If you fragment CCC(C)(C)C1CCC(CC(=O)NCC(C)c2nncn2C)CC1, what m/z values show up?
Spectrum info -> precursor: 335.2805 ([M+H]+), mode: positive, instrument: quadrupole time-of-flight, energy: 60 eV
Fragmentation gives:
{112.087, 999} "C5H10N3+" | {124.087, 483} "C6H10N3+" | {141.114, 395} "C6H13N4+" | {110.072, 283} "C5H8N3+" | {111.079, 257} "C7H11O+" | {97.064, 54} "C6H9O+" | {95.085, 34} "C7H11+" | {79.054, 30} "C6H7+" | {81.070, 29} "C6H9+" | {84.056, 28} "C3H6N3+" | {71.060, 28} | {93.070, 24} "C7H9+"
CCS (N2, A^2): 195.1
